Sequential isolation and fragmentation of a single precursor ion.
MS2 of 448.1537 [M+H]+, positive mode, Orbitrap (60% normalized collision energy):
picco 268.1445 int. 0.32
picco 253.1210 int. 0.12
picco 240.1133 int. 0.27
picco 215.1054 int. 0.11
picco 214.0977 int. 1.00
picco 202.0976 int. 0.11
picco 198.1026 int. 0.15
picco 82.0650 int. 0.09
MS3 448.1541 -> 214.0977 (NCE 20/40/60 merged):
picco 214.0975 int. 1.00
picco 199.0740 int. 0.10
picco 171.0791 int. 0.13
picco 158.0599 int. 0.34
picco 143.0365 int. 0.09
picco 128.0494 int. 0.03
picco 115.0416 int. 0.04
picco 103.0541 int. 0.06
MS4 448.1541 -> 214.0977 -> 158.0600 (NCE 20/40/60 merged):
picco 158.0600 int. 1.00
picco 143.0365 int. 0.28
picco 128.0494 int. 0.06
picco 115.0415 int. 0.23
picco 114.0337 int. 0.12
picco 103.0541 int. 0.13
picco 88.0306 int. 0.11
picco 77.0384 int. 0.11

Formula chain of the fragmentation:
C24H23ClN5O2+ -(C12H11ClN2O)-> C12H12N3O+ -(C2H4N2)-> C10H8NO+
Q: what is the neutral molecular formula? C24H22ClN5O2. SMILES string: COc1ccc(-c2cc(N3CCC(C(=O)Nc4cc(Cl)ccc4C#N)CC3)ncn2)cc1.
